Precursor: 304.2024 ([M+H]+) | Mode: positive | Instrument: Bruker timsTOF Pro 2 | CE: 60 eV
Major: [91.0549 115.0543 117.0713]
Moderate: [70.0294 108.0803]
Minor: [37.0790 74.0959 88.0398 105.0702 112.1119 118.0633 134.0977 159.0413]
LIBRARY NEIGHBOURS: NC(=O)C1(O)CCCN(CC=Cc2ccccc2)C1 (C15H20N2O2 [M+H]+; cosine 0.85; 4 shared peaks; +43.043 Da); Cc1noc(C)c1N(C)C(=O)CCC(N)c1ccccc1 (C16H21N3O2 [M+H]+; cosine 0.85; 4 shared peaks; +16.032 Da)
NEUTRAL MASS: 303.1947
FORMULA: C17H25N3O2
DIAGNOSTIC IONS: 91.0549 = benzyl/tropylium
GROUPS: amide; urea; benzene ring
SMILES: CCC(C)NC(=O)C(C)NC(=O)NC1CC1c1ccccc1
NAME: N-(butan-2-yl)-2-{[(2-phenylcyclopropyl)carbamoyl]amino}propanamide
